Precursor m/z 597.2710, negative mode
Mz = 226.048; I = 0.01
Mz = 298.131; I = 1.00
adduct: [2M-H]-
neutral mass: 299.1382
formula: C15H17N5O2
fragments: 298.131 C15H16N5O2-
instrument: Bruker timsTOF Pro 2
collision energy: 40 eV
ccs: 244.3
